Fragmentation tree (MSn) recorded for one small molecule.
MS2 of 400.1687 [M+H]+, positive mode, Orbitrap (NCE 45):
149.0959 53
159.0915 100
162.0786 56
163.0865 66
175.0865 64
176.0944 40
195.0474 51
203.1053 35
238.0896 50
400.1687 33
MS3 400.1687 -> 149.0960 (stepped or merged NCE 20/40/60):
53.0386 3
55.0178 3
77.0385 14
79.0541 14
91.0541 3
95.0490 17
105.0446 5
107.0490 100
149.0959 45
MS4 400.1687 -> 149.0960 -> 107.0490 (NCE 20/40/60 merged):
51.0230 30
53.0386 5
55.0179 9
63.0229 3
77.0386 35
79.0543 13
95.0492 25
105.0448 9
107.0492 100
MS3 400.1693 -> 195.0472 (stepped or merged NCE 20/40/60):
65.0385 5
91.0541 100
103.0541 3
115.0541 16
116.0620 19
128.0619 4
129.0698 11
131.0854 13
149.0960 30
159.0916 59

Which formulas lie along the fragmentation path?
C21H26N3O3S+ -(C11H15N3O)-> C10H11O2S+
Anyone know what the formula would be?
C21H25N3O3S
What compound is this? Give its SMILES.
Cc1nn(CCNS(=O)(=O)c2ccc3c(c2)CCCC3)c(C)c1-c1ccco1
